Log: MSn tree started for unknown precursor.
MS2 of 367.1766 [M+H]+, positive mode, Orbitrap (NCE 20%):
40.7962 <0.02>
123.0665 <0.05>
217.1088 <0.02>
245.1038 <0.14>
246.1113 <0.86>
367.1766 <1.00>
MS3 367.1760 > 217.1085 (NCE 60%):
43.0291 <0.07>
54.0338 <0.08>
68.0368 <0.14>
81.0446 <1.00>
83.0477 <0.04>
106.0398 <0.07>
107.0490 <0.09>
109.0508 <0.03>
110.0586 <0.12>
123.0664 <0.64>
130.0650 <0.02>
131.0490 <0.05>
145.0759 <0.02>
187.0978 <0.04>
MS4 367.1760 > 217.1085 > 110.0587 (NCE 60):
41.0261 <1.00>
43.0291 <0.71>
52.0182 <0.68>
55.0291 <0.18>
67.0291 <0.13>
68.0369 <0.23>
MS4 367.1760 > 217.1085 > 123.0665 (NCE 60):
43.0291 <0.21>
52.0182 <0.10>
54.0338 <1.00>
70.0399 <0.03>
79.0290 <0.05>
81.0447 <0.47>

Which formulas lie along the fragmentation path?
C20H23N4O3+ -(C9H10O2)-> C11H13N4O+ -(C7H7O)-> C4H6N4+
C20H23N4O3+ -(C9H10O2)-> C11H13N4O+ -(C6H6O)-> C5H7N4+
FORMULA	C20H22N4O3
CLASS	Benzenoids > Phenol ethers > Anisoles
SMILES	COc1ccc(COc2ccc(Cc3cnc(N)nc3N)cc2OC)cc1
